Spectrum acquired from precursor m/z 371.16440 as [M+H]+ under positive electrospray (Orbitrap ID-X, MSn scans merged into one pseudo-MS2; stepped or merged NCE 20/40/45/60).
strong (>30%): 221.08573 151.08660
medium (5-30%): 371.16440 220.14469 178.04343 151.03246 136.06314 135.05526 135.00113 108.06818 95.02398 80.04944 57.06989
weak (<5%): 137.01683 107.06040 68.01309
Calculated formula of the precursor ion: C18H23N6OS+
MS2 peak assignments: 221.08573 C10H13N4S+, 178.04343 C8H8N3S+, 151.08660 C8H11N2O+
Molecular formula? C18H22N6OS
Translate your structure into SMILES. CC(C)(C)c1[nH]ncc1C(=O)N1CCN(c2ncnc3sccc23)CC1
